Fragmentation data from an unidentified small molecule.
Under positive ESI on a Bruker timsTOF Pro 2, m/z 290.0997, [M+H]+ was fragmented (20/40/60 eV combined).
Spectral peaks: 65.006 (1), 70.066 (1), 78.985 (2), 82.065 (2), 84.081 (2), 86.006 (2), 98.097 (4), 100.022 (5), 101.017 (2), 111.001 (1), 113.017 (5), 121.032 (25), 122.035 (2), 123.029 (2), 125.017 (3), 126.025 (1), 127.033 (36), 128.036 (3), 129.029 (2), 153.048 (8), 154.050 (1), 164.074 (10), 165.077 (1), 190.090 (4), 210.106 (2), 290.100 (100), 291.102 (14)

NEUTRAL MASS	289.0919
PRECURSOR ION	C11H20N3O2S2+
FRAGMENTS	190.090 C8H16NO2S+, 164.074 C6H14NO2S+, 153.048 C7H9N2S+, 127.033 C5H7N2S+, 121.032 C4H9O2S+, 113.017 C4H5N2S+, 100.022 C4H6NS+, 98.097 C6H12N+
FORMULA	C11H19N3O2S2
RDBE	4
GROUPS	sulfone, tertiary amine, piperazine, thiazole
SMILES	CS(=O)(=O)CCCN1CCN(c2nccs2)CC1
